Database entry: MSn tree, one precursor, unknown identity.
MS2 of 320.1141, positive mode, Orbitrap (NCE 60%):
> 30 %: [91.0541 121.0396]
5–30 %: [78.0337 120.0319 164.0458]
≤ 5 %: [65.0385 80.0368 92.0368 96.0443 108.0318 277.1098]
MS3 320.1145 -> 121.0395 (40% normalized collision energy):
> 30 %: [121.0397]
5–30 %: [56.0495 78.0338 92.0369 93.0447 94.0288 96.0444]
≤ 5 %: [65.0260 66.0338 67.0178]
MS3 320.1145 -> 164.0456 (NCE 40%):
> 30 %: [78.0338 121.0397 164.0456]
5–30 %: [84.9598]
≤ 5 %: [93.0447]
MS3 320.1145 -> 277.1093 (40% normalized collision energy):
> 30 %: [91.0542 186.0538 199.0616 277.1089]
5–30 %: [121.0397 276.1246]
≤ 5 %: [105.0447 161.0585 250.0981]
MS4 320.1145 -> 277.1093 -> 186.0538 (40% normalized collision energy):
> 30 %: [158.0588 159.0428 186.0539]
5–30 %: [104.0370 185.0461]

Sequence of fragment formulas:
C17H14N5O2+ -(C10H8N2)-> C7H6N3O2+
C17H14N5O2+ -(CHNO)-> C16H13N4O+
ADDUCT	[M+H]+
FORMULA	C17H13N5O2
CLASS	Organic oxygen compounds > Organooxygen compounds > Ethers
SMILES	O=c1nc(Oc2cnn(Cc3ccccc3)c2)[nH]c2cnccc12
